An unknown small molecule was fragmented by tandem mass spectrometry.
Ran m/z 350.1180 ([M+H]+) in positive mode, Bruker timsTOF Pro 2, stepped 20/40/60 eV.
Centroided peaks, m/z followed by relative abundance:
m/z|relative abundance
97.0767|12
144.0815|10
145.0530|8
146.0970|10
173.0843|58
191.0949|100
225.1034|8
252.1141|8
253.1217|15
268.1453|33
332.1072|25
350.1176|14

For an [M+H]+ ion, the uncharged species has mass 350.1180 - 1.0073 = 349.1107 Da.
87 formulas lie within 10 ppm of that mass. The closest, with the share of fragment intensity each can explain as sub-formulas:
C16H17ClFN5O +0.5 ppm, 91%
C8H21ClFN7O3S +2.3 ppm, 96%
C14H13F2N7O2 +2.4 ppm, 88%
C16H19N3O4S +3.1 ppm, 100%
C14H16FN7OS -4.0 ppm, 91%
The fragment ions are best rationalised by C16H19N3O4S (delta +3.1 ppm, RDBE 9).
Fragment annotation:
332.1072 C16H18N3O3S+, loss of water (H2O)
191.0949 C11H13NO2+, loss of C5H7N2O2S
173.0843 C11H11NO+, loss of C5H9N2O3S
146.0970 C10H12N+, loss of C6H8N2O4S
145.0530 C9H7NO+, loss of C7H13N2O3S
144.0815 C10H10N+, loss of C6H10N2O4S
97.0767 C5H9N2+, loss of C11H11NO4S
Substructures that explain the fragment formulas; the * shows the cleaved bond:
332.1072 *C(=O)c1cc2c(cc1NS(=O)(=O)c1c(C)cnn1C)CCCC2
191.0949 *Nc1cc2c(cc1C(=O)O)CCCC2
173.0843 *Nc1cc2c(cc1C(*)=O)CCCC2
146.0970 *Nc1cc2c(cc1*)CCCC2
Taken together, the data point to 3-(1,4-dimethyl-1H-pyrazole-5-sulfonamido)-5,6,7,8-tetrahydronaphthalene-2-carboxylic acid (C16H19N3O4S; Cc1cnn(C)c1S(=O)(=O)Nc1cc2c(cc1C(=O)O)CCCC2).
